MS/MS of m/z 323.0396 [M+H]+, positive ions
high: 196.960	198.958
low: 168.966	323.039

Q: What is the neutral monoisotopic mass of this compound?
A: 322.0317
Q: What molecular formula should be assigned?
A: C14H15BrN2O2
Q: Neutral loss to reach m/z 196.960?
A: C6H10N2O
Q: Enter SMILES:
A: Cc1ccc(Br)cc1C(=O)N(C)c1c(C)noc1C
Q: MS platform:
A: Bruker timsTOF Pro 2
Q: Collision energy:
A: 20 eV
Q: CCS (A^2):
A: 168.8
